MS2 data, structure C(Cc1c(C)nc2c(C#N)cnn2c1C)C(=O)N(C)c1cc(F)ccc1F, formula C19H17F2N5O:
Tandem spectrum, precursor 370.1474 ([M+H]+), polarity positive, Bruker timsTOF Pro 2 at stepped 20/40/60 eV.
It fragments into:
94.0652	5
117.0451	2
129.0394	2	C6H5F2N+
131.0608	3	C8H7N2+
133.0513	7
142.0477	4	C7H6F2N+
144.0603	6
158.0718	4	C9H8N3+
185.0829	100
187.0621	5
199.0987	3
227.0934	24	C12H11N4O+
370.1478	85	C19H18F2N5O+
CCS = 187.4
